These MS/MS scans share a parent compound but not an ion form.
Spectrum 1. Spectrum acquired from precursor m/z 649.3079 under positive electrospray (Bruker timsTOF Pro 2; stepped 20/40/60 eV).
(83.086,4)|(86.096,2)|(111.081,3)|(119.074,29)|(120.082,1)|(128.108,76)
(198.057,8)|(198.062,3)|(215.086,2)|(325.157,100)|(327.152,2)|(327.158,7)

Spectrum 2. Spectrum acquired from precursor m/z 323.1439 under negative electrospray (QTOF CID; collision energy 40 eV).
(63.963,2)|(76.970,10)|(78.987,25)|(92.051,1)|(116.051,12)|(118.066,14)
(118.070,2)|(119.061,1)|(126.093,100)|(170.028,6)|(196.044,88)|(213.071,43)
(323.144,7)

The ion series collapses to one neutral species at 324.1503 from 649.3079 as [2M+H]+; 324.1512 from 323.1439 as [M-H]-.
Q: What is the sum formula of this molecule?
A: C16H24N2O3S
Q: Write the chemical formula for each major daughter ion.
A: from the [2M+H]+ precursor, 325.157 C16H25N2O3S+; 198.057 C9H12NO2S+; 128.108 C7H14NO+; 119.074 C8H9N+; 83.086 C6H11+
Q: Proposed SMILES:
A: CC(NC(=O)CC(C)C1CC1)c1ccccc1NS(C)(=O)=O
